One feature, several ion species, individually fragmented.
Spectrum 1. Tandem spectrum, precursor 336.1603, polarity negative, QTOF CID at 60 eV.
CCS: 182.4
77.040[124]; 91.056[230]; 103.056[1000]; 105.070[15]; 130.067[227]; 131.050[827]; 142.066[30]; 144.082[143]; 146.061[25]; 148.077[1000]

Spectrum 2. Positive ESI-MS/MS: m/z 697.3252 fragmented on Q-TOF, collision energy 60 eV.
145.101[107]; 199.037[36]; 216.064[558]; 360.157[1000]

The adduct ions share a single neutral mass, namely 337.1676 from 336.1603 as [M-H]-, 337.1680 from 697.3252 as [2M+Na]+.
1. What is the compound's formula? C21H23NO3
2. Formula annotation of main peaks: from the [2M+Na]+ precursor, 360.157 C21H23NNaO3+, 216.064 C10H11NNaO3+, 199.037 C10H8NaO3+, 145.101 C11H13+
3. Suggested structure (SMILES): CC1(NC(=O)CCc2ccccc2C(=O)O)CCCc2ccccc21
